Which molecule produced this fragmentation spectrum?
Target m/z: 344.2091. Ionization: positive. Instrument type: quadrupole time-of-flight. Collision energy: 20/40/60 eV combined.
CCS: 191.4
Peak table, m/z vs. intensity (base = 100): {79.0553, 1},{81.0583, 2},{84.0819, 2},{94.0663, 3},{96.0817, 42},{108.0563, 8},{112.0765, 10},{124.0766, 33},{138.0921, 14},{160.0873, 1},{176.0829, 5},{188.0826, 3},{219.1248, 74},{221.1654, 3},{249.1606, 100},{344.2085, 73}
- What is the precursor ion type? [M+H]+
- formula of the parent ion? C18H26N5O2+
- Suggest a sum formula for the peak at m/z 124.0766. C7H10NO+
- Which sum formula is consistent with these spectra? C18H25N5O2
- Functional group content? amide, tertiary amine, piperidine, pyrimidine
- Structure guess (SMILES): CC(C)(C)c1cnc(CN2CCC(C(=O)Nc3ncccn3)CC2)o1
